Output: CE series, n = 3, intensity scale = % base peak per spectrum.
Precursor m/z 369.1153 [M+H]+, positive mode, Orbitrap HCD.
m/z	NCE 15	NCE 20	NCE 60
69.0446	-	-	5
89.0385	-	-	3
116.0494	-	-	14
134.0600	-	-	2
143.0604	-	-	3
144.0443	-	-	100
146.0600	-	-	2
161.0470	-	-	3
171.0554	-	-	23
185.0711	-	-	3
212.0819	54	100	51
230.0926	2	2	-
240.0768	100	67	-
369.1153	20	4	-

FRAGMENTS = 240.0768 C13H10N3O2+, 212.0819 C12H10N3O+, 171.0554 C10H7N2O+, 116.0494 C8H6N+
FORMULA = C19H14F2N4O2
SMILES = Cc1nnc(-c2cc3ccccc3n2CC(=O)Nc2ccc(F)cc2F)o1
